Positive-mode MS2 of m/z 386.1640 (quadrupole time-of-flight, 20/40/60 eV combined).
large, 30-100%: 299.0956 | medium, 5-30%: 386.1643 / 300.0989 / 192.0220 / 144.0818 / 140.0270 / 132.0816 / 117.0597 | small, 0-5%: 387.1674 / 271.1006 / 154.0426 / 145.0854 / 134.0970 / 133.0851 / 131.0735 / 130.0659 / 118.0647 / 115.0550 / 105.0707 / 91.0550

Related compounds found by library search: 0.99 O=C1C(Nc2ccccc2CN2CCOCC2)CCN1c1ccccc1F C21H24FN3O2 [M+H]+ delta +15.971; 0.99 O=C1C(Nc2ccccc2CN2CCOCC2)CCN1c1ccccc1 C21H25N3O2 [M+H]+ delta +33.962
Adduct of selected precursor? [M+H]+
Formula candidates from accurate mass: C13H22F3N5O5 (-1.5 ppm), C21H24ClN3O2 (+2.6 ppm), C16H29F2NO3S2 (+2.7 ppm), C11H28ClN9S2 (-7.9 ppm), C16H26F3NO4S (+8.5 ppm); 83 CHNOPSFCl formulas within 10 ppm
What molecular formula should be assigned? C21H24ClN3O2
Observed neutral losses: C4H9NO (morpholine) to 299.0956
Calculate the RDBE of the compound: 11
Structure, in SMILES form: Clc1ccc(N2CCC(Nc3ccccc3CN3CCOCC3)C2=O)cc1
